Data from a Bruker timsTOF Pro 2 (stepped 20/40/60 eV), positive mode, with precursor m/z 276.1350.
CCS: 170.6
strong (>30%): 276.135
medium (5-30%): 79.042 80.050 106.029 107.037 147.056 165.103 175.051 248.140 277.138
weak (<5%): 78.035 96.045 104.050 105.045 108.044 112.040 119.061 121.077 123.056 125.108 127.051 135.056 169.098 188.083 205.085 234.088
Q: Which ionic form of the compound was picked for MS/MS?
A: [M+H]+
Q: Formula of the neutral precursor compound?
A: C14H17N3O3
Q: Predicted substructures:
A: amide; imide; pyridine
Q: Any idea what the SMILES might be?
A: CCCN(C(=O)c1ccncc1)C1CC(=O)N(C)C1=O
Q: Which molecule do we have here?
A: N-(1-methyl-2,5-dioxopyrrolidin-3-yl)-N-propylpyridine-4-carboxamide
